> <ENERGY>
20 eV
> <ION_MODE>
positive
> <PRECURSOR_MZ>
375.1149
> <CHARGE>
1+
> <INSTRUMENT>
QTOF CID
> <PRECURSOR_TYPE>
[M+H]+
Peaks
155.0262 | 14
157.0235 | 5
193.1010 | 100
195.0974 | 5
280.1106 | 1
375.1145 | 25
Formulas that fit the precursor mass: C11H20F2N4O6S (+1.2 ppm), C16H23ClN2O4S (+2.5 ppm), C12H27N2O5PS2 (-6.1 ppm), C17H13F3N6O (-7.1 ppm), C9H15ClF4N10 (-7.9 ppm); 136 CHNOPSFCl formulas within 10 ppm. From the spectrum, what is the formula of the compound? C16H23ClN2O4S. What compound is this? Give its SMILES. COc1ccc(Cl)cc1CC(=O)N1CCCCC1CNS(C)(=O)=O. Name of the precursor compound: N-({1-[2-(5-chloro-2-methoxyphenyl)acetyl]piperidin-2-yl}methyl)methanesulfonamide.
